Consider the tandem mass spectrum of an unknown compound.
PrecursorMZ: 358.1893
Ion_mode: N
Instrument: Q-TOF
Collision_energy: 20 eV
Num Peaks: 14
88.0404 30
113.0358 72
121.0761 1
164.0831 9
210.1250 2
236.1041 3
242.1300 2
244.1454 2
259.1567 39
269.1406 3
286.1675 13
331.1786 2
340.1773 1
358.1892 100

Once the [M-H]- adduct is accounted for, M = 358.1893 + 1.0073 = 359.1966 Da.
The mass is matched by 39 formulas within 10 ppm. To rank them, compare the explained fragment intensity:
C18H25N5O3 +2.3 ppm, 100%
C13H26ClN9O +4.7 ppm, 100%
C12H26N9O2P +5.2 ppm, 100%
Equal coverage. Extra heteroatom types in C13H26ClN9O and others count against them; C18H25N5O3 stands (+2.3 ppm, RDBE 9).
Proposed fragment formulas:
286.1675 C15H20N5O-, loss of C3H4O2
164.0831 C8H10N3O-, loss of C10H14N2O2
113.0358 C4H5N2O2-, loss of C14H19N3O
Candidate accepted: COCc1nc(C2CCCCCN2C(=O)c2[nH]nc3c2CCCC3)no1, C18H25N5O3.
